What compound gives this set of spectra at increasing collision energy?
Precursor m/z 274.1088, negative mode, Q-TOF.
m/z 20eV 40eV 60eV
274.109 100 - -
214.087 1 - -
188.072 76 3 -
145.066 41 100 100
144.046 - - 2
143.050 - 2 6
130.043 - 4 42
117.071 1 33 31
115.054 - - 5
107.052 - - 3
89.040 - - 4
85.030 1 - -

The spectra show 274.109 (C15H16NO4-) as the strongest signal at low energy, with 145.066 (C10H9O-) taking its place at high energy.
ADDUCT	[M-H]-
FORMULA	C15H17NO4
SMILES	O1CC(C(=O)NC(C)CC(=O)O)=Cc2cc(C)ccc21
